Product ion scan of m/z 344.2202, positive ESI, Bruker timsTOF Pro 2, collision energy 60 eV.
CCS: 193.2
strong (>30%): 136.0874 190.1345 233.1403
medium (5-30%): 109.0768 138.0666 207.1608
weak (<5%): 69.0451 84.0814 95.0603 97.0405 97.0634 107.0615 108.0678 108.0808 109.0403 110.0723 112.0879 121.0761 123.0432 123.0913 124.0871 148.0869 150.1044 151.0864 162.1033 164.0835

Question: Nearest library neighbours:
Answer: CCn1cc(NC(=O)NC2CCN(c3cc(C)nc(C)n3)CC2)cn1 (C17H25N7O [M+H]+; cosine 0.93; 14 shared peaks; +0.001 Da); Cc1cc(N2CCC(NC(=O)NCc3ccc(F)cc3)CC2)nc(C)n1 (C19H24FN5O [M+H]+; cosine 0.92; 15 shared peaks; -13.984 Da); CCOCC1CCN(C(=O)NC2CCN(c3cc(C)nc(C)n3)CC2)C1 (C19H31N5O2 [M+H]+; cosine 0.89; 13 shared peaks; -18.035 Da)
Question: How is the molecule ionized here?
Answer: [M+H]+
Question: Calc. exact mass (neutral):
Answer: 343.2121
Question: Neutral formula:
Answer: C17H25N7O
Question: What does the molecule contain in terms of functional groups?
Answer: urea, piperidine, pyrazole, pyrimidine
Question: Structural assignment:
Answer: Cc1cc(N2CCC(NC(=O)Nc3cc(C)nn3C)CC2)nc(C)n1
